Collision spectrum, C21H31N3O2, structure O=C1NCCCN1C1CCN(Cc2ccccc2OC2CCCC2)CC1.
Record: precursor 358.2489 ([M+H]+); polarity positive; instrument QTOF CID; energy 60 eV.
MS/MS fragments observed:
abundant, above 30% of base peak	107.050 [C7H7O+]
less abundant, 5-30%	77.039 [C6H5+] 79.055 [C6H7+]
CCS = 186.9
